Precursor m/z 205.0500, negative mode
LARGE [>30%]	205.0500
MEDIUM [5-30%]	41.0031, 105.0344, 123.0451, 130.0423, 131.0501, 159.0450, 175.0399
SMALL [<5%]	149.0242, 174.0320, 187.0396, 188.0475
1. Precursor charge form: [M-H]-
2. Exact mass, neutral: 206.0579
3. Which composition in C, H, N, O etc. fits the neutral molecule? C11H10O4
4. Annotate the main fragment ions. 175.0399 C10H7O3-, 174.0320 C10H6O3-, 159.0450 C10H7O2-, 131.0501 C9H7O-, 130.0423 C9H6O-
5. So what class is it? Phenylpropanoids and polyketides > Isocoumarins and derivatives
6. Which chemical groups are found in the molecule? phenol; alcohol; benzene ring
7. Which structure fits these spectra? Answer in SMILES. Cc1cc(O)cc2c(=O)oc(CO)cc12
8. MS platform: Orbitrap ID-X, MSn scans merged into one pseudo-MS2
9. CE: stepped or merged NCE 20/40/45/60
